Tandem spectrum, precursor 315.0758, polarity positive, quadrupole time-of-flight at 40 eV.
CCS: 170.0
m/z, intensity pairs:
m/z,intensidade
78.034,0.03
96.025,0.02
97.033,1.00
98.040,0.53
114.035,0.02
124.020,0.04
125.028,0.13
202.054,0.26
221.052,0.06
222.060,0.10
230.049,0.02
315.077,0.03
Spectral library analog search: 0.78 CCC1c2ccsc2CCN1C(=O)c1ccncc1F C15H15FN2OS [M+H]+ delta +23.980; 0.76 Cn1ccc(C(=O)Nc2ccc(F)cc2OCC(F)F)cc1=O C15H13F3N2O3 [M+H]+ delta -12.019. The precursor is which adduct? [M+H]+. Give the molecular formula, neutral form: C14H10F4N2O2. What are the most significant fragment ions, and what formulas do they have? 222.060 C11H8F2N2O+; 202.054 C11H7FN2O+; 125.028 C6H4FNO+; 98.040 C5H5FN+; 97.033 C5H4FN+. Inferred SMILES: c1cc(NC(=O)c2ccncc2F)c(OCC(F)F)cc1F.
